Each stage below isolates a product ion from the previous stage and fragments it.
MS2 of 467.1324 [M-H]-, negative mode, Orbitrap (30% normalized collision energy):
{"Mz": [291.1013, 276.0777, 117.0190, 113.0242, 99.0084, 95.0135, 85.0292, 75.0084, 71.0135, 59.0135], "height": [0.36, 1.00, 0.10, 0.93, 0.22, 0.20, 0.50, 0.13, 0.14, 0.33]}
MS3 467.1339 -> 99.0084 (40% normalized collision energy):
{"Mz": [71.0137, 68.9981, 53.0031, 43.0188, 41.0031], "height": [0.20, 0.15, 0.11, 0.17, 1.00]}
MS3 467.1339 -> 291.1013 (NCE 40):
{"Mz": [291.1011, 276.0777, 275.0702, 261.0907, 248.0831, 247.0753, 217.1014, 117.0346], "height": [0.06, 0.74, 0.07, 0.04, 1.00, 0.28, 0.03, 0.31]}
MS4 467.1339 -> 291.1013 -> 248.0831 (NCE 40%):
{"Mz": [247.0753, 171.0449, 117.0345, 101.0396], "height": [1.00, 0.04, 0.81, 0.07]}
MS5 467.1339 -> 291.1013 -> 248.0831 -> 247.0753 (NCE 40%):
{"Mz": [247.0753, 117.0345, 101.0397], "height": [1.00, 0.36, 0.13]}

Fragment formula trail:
C25H23O9- -(C21H20O6)-> C4H3O3-
C25H23O9- -(C6H8O6)-> C19H15O3- -(C2H3O)-> C17H12O2- -(H)-> C17H11O2-
FORMULA: C25H24O9
SMILES: OC1C(Oc2cc(-c3ccccc3)c(OC)c(O)c2-c2ccccc2)OC(C(=O)O)C(O)C1O
NAME: Echoside B
MAIN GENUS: Streptomyces
